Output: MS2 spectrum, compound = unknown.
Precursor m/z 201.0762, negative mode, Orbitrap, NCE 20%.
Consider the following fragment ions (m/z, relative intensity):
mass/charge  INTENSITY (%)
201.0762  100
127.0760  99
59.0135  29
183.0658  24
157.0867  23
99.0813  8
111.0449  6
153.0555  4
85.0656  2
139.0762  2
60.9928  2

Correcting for [M-H]-, the parent compound comes out at 201.0762 + 1.0073 = 202.0835 Da.
With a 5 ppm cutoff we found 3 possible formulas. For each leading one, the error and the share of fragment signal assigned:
C9H14O5 -3.2 ppm, 100%
C5H10F4N4 -3.4 ppm, 0%
C10H15FOS +3.5 ppm, 5%
Unlike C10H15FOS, C9H14O5 can explain m/z 127.0760, namely as C7H11O2-.
Best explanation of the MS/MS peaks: C9H14O5 (-3.2 ppm, RDBE 3).
Explaining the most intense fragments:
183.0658 C9H11O4-, loss of water (H2O)
157.0867 C8H13O3-, loss of carbon dioxide (CO2)
127.0760 C7H11O2-, loss of C2H2O3
99.0813 C6H11O-, loss of C3H2O4
59.0135 C2H3O2-, loss of C7H10O3; acetate or sugar cross-ring ion
Substructure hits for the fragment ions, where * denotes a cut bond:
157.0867 *C1(C(C)(O)CC)COC(=O)C1
Based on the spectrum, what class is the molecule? Gamma butyrolactones
Best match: CCC(C)(O)C1(C(=O)O)COC(=O)C1 [C9H14O5]
